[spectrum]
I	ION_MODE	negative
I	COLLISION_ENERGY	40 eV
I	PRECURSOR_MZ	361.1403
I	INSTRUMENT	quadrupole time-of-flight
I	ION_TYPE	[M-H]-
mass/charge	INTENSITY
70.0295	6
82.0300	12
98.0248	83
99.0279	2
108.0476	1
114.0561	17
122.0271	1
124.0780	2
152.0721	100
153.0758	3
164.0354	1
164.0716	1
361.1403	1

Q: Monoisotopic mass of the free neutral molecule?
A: 362.1478
Q: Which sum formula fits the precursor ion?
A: C18H21N2O6-
Q: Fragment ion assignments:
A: 152.0721 C8H10NO2-; 114.0561 C5H8NO2-; 98.0248 C4H4NO2-
Q: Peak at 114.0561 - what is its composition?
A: C5H8NO2-
Q: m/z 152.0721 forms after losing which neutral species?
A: C10H11NO4
Q: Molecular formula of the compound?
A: C18H22N2O6
Q: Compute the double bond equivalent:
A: 9
Q: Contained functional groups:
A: carboxylic acid, amide, lactam, methoxy, benzene ring, pyrrolidine
Q: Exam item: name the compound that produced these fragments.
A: 1-[1-(3,4-dimethoxyphenyl)-5-oxopyrrolidine-3-carbonyl]pyrrolidine-3-carboxylic acid
Q: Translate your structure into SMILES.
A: C1(C(=O)N2CCC(C(=O)O)C2)CC(=O)N(c2ccc(OC)c(OC)c2)C1
